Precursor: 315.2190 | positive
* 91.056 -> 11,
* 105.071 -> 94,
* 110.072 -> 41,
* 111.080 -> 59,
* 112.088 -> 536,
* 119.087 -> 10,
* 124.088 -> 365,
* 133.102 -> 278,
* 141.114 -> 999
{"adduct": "[M+H]+", "neutral_mass": "314.2107", "formula": "C18H26N4O", "fragments": "141.114 C6H13N4+; 124.088 C6H10N3+; 112.088 C5H10N3+", "rdbe": "8", "smiles": "CCc1ccc(C(C)CC(=O)NCC(C)c2nncn2C)cc1", "name": "3-(4-ethylphenyl)-N-[2-(4-methyl-4H-1,2,4-triazol-3-yl)propyl]butanamide", "instrument": "Bruker timsTOF Pro 2", "collision_energy": "40 eV", "ccs": "173.2"}
